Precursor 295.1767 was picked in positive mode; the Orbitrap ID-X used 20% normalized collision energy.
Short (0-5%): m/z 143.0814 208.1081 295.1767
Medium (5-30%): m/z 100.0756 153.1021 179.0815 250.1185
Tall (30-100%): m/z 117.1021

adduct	[M+H]+
candidate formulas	C14H22N4O3 (+0.8 ppm), C12H24F2N4S (+1.5 ppm), C14H30O2S2 (+2.4 ppm), C9H23ClN8O (+3.7 ppm); 7 CHNOPSFCl formulas within 5 ppm
formula	C14H22N4O3
fragments	250.1185 C12H16N3O3+, 179.0815 C9H11N2O2+, 153.1021 C8H13N2O+, 143.0814 C6H11N2O2+, 117.1021 C5H13N2O+, 100.0756 C5H10NO+
neutral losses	C2H7N (dimethylamine or ethylamine) to 250.1185
smiles	O=C(NCCC(=O)N(C)C)Nc1noc2c1CCCCC2
